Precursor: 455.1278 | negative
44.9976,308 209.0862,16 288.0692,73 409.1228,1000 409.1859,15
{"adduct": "[M+HCOO]-", "formula": "C22H22N2O4S", "precursor_ion": "C23H23N2O6S-", "fragments": "409.1228 C22H21N2O4S-, 288.0692 C15H14NO3S-", "smiles": "c1ccc(N(C)S(=O)(=O)c2ccc(C(=O)NCc3ccccc3)cc2)c(OC)c1", "instrument": "Orbitrap ID-X", "collision_energy": "NCE 20"}
